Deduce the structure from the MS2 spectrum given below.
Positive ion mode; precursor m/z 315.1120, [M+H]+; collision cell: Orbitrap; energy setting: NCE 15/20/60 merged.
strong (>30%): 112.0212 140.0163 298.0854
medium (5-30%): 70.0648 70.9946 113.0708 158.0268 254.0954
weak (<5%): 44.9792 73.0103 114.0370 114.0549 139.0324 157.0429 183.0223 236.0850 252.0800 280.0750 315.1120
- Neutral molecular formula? C12H18N4O4S
- Translate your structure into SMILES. Cc1nc(C)c(C(=O)NC(CCCNC(N)=O)C(=O)O)s1
